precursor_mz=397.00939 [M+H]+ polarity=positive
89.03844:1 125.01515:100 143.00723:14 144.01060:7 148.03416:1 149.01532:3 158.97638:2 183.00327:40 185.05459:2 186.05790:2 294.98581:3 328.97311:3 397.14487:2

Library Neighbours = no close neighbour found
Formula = C18H15Cl3N2S
Fragments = 328.97311 C15H12Cl3S+, 183.00327 C9H8ClS+, 125.01515 C7H6Cl+
Rdbe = 11
Class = Benzenoids > Benzene and substituted derivatives > Halobenzenes
Smiles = Clc1ccc(CSC(Cn2ccnc2)c2ccc(Cl)cc2Cl)cc1
Instrument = Orbitrap ID-X
Collision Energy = merged NCE 20/30/60
